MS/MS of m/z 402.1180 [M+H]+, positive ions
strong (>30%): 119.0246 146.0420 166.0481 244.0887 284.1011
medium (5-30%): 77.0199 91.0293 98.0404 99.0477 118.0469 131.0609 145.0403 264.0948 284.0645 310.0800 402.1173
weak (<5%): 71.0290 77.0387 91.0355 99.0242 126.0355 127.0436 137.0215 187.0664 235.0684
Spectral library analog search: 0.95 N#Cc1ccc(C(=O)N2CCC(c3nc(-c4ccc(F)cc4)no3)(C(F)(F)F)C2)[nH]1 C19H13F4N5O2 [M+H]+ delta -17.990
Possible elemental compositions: C19H14F3N5O2 (+1.9 ppm), C13H25ClN3O7P (-2.8 ppm), C18H16FN5O5 (-7.0 ppm); 163 CHNOPSFCl formulas within 10 ppm
Which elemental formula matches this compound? C19H14F3N5O2
Output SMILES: N#Cc1ccc(C(=O)N2CCC(c3nc(-c4ccccc4)no3)(C(F)(F)F)C2)[nH]1
Identity: 5-[3-(3-phenyl-1,2,4-oxadiazol-5-yl)-3-(trifluoromethyl)pyrrolidine-1-carbonyl]-1H-pyrrole-2-carbonitrile
Instrument: Bruker timsTOF Pro 2
CE: stepped 20/40/60 eV
Collision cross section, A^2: 186.4
